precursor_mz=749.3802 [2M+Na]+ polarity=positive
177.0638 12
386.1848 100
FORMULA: C22H25N3O2
PRECURSOR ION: C44H50N6NaO4+
FRAGMENTS: 386.1848 C22H25N3NaO2+; 177.0638 C7H10N2NaO2+
RDBE: 12
GROUPS: amide, urea, benzene ring, pyrrolidine
SMILES: O=C(CNC(=O)N1CC=C(c2cccc3ccccc23)CC1)N1CCCC1
INSTRUMENT: Bruker timsTOF Pro 2
COLLISION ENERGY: stepped 20/40/60 eV
CCS: 277.6
